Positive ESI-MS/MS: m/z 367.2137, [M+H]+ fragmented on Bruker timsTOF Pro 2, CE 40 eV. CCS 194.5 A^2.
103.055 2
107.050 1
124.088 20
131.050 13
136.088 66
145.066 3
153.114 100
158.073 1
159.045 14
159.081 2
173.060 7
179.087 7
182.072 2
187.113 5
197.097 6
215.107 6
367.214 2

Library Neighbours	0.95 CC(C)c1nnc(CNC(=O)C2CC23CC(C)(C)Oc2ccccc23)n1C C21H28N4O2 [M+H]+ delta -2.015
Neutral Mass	366.2056
Candidate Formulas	C15H32Cl2N6 (-0.3 ppm), C19H31N2O3P (-2.2 ppm), C21H26N4O2 (+2.3 ppm), C18H30ClF3N2 (+4.0 ppm); 40 CHNOPSFCl formulas within 10 ppm
Formula	C21H26N4O2
Precursor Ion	C21H27N4O2+
Fragments	159.045 C10H7O2+, 153.114 C7H13N4+, 136.088 C7H10N3+, 131.050 C9H7O+, 124.088 C6H10N3+
Rdbe	11
Groups	amide; benzene ring
Smiles	CC1(C)CC2(CC2C(=O)NCc2nnc3n2CCCC3)c2ccccc2O1
